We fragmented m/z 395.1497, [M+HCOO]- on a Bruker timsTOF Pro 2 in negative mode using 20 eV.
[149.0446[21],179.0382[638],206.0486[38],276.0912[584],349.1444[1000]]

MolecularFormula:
C17H23ClN4O2
MS2 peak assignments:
349.1444 C17H22ClN4O2-; 276.0912 C14H15ClN3O-; 206.0486 C10H9ClN3-; 179.0382 C9H8ClN2-
IHD?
8
Substructures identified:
amide; alcohol; tertiary amine; benzene ring; piperidine; imidazole; aryl chloride
Tentative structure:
CNC(=O)CC1(O)CCCN(Cc2nc3ccc(Cl)cc3n2C)C1
Exam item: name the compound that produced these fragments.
2-{1-[(6-chloro-1-methyl-1H-1,3-benzodiazol-2-yl)methyl]-3-hydroxypiperidin-3-yl}-N-methylacetamide
